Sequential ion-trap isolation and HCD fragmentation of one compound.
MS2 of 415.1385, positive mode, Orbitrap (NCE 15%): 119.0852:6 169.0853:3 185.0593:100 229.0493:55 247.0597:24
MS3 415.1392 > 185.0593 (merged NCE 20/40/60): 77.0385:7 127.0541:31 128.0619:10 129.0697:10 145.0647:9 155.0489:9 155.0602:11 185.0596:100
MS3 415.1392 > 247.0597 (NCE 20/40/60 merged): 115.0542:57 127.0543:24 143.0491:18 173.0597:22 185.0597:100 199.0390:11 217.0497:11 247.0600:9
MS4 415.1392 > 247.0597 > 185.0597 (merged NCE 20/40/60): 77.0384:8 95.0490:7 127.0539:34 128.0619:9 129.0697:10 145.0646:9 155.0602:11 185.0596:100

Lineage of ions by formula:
C22H23O8+ -(C10H14O6)-> C12H9O2+
C22H23O8+ -(C9H12O3)-> C13H11O5+ -(CH2O3)-> C12H9O2+
Q: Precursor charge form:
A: [M+H]+
Q: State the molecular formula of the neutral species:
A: C22H22O8
Q: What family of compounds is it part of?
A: Lignans, neolignans and related compounds > Lignan lactones > Podophyllotoxins
Q: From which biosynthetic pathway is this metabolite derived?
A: Shikimates and Phenylpropanoids; Lignans
Q: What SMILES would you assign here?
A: COc1cc(C2c3cc4c(cc3C(O)C3COC(=O)C23)OCO4)cc(OC)c1OC
Q: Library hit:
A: (-)-epipodophyllotoxin
Q: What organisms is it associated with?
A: Sinopodophyllum hexandrum, Podophyllum peltatum, among others
